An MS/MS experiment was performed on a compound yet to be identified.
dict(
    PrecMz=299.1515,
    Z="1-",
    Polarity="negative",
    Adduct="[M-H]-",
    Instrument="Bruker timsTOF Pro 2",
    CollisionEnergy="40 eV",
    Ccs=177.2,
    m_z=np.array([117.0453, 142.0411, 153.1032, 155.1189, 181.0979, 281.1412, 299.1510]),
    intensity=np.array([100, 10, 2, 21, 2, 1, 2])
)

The [M-H]- assignment implies a neutral mass of 299.1515 + 1.0073 = 300.1588 Da.
Accurate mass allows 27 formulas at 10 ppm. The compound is C16H20N4O2 (+0.5 ppm, 9 rings plus double bonds).
Diagnostic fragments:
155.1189 C8H15N2O-, loss of C8H4N2O
142.0411 C8H4N3-, loss of C8H15NO2
117.0453 C7H5N2-, loss of C9H14N2O2
Pretty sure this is CCC1(CC)CNC(=O)C1NC(=O)c1c[nH]c2ncccc12 - formula checks out as C16H20N4O2.
